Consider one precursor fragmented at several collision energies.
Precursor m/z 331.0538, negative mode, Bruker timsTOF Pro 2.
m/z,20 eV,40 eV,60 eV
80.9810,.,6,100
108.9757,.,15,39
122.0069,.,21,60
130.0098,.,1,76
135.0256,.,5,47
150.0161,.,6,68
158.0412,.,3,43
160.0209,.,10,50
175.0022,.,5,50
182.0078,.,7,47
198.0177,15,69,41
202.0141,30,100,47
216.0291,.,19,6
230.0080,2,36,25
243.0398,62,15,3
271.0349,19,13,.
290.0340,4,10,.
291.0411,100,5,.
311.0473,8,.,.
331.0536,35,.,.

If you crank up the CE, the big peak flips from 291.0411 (C14H9F2N2OS-) to 80.9810 (C4HS-).
{"adduct": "[M-H]-", "formula": "C14H12F4N2OS", "smiles": "Cc1nc(CC(=O)NC(c2ccc(F)cc2)C(F)(F)F)cs1"}
